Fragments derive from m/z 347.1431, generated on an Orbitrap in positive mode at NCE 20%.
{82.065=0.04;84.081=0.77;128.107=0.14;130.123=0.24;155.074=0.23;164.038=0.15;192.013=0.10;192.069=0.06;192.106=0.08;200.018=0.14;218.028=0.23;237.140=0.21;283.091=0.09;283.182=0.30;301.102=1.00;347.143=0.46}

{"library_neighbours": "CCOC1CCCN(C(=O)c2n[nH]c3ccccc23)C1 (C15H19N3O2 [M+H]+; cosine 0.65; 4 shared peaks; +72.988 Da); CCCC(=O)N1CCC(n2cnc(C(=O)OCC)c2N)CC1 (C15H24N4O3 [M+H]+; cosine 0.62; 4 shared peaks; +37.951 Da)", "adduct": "[M+H]+", "formula": "C15H23FN2O4S", "diagnostic_ions": "84.081 = tetrahydropyridinium (piperidine type)", "smiles": "C(C)OC1CCCN(S(=O)(=O)c2cc(F)ccc2NCCO)C1"}
